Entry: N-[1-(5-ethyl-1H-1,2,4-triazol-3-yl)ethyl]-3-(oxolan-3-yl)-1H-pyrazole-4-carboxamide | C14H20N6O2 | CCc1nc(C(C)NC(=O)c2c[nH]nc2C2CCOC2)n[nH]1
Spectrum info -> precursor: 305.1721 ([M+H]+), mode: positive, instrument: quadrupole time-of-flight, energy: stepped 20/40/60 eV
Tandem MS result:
[65.039,3]; [81.045,5] (C4H5N2+); [92.050,20] (C6H6N+); [96.056,3] (C4H6N3+); [98.072,15] (C4H8N3+); [109.040,7] (C5H5N2O+);
[109.064,6]; [109.076,5] (C6H9N2+); [119.061,44] (C7H7N2+); [124.087,100] (C6H10N3+); [137.071,12] (C7H9N2O+); [141.114,48] (C6H13N4+);
[147.056,12] (C8H7N2O+); [165.066,40] (C8H9N2O2+); [305.173,39] (C14H21N6O2+)
Collision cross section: 171.6
